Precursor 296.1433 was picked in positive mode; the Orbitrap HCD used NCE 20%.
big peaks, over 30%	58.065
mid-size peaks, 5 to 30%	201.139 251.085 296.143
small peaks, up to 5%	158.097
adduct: [M+H]+
formula: C14H21N3O2S
fragments: 251.085 C12H15N2O2S+; 201.139 C13H17N2+; 58.065 C3H8N+
neutral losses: C2H7N (dimethylamine or ethylamine) to 251.085
class: Tryptamines and derivatives
smiles: CNS(=O)(=O)Cc1ccc2[nH]cc(CCN(C)C)c2c1
name: sumatriptan
